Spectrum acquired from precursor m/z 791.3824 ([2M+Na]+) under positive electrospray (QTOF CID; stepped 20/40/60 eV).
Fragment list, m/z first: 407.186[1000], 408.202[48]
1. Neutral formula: C21H25FN4O2
